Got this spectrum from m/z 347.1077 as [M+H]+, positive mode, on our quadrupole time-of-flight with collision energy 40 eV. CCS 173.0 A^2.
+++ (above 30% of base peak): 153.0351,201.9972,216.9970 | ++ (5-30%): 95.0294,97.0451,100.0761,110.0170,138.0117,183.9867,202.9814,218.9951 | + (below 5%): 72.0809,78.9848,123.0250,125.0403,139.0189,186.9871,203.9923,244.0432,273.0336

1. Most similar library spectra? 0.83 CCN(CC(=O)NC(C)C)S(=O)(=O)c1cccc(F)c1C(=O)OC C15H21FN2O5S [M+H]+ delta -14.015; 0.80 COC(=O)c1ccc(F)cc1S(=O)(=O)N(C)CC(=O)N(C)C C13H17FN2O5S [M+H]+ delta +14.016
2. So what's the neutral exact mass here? 346.0999
3. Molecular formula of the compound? C14H19FN2O5S
4. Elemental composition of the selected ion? C14H20FN2O5S+
5. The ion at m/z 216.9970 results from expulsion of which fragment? C6H14N2O
6. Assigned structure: COC(=O)c1ccc(F)cc1S(=O)(=O)N(C)CC(=O)NC(C)C
